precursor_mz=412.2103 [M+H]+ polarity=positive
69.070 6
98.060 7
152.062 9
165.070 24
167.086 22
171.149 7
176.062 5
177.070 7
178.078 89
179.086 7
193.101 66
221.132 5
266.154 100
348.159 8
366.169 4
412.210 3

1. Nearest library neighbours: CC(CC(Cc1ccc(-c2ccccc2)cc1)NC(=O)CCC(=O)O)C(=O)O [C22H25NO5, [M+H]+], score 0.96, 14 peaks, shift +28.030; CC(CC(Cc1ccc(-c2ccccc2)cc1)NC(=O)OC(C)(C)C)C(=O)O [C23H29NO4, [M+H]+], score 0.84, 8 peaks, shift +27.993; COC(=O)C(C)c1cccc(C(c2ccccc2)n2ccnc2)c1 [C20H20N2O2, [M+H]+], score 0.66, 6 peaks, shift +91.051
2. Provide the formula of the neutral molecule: C24H29NO5
3. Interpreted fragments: 266.154 C18H20NO+, 193.101 C15H13+, 178.078 C14H10+
4. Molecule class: Biphenyls and derivatives
5. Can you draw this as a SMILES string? CCOC(=O)C(C)CC(Cc1ccc(-c2ccccc2)cc1)NC(=O)CCC(=O)O
6. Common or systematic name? Sacubitril
7. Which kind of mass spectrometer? Orbitrap ID-X, MSn scans merged into one pseudo-MS2
8. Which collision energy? NCE 15/20/30/40/60 merged
